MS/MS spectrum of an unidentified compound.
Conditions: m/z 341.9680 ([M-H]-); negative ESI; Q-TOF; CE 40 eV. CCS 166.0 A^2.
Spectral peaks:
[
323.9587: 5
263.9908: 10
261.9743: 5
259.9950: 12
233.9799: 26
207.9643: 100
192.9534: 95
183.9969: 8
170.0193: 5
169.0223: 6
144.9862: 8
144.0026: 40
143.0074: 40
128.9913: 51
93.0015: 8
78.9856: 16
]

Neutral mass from [M-H]-: 341.9680 + 1.0073 = 342.9753 Da.
90 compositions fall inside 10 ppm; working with C10H11ClFNO5S2 (+0.5 ppm; RDBE 5).
Going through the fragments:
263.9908 C9H8ClFNO3S-, loss of CH2O2S
261.9743 C9H6ClFNO3S-, loss of CH4O2S
259.9950 C10H8ClFNO2S-, loss of H2O3S
233.9799 C8H6ClFNO2S-, loss of C2H4O3S
207.9643 C6H4ClFNO2S-, loss of C4H6O3S
192.9534 C6H3ClFO2S-, loss of C4H7NO3S
128.9913 C6H3ClF-, loss of C4H7NO5S2
93.0015 C2H5O2S-, loss of C8H5ClFNO3S
78.9856 CH3O2S-, loss of C9H7ClFNO3S
Formula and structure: C10H11ClFNO5S2; O=S1(=O)CC(O)C(NS(=O)(=O)c2cc(F)cc(Cl)c2)C1
